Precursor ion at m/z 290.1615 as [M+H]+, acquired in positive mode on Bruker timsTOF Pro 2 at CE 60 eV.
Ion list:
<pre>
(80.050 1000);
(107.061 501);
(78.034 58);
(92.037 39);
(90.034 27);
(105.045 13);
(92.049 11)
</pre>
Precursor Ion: C14H20N5O2+
Fragments: 107.061 C6H7N2+; 80.050 C5H6N+; 78.034 C5H4N+
Formula: C14H19N5O2
Smiles: Cc1noc(C2CN(Cc3cccnc3N)CC(C)O2)n1
